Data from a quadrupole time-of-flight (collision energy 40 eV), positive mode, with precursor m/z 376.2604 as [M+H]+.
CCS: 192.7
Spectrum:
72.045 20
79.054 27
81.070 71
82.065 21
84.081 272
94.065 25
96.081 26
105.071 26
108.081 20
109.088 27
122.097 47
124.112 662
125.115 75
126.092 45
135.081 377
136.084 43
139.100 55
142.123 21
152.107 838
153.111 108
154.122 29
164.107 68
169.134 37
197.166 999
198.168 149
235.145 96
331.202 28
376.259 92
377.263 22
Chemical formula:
C21H33N3O3
Structural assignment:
c1(OC)ccccc1CCNC(=O)CN1CCOC2CC(N(C)C)CCC21
